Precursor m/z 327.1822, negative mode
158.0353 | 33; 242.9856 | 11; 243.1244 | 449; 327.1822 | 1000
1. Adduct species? [M-H]-
2. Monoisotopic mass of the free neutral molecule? 328.1899
3. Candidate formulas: C10H28N6O4S (+0.6 ppm), C18H24N4O2 (-1.4 ppm), C15H30F2O3S (+3.4 ppm); 17 CHNOPSFCl formulas within 5 ppm
4. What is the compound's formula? C18H24N4O2
5. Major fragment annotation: 243.1244 C13H15N4O-; 158.0353 C8H4N3O-
6. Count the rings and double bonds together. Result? 9
7. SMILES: CCC(C)C(=O)N1CCCC(C(=O)NCc2ccnc(C#N)c2)C1
8. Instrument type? Orbitrap ID-X
9. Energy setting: 20% (normalized)
